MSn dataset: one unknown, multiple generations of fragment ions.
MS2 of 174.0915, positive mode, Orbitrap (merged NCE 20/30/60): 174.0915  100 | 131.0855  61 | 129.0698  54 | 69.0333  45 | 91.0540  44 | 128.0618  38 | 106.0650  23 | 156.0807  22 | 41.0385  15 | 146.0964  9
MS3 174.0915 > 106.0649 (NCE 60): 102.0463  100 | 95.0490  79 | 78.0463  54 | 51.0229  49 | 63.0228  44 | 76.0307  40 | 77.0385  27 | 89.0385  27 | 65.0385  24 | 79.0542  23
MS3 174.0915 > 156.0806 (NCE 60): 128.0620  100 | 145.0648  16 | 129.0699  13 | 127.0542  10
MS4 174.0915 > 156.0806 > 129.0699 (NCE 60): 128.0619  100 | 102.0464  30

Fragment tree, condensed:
C11H12NO+ -(C4H4O)-> C7H8N+
C11H12NO+ -(H2O)-> C11H10N+ -(CHN)-> C10H9+
Adduct	[M+H-H2O]+
Formula	C11H13NO2
Smiles	O=C(O)C1CCNC1c1ccccc1
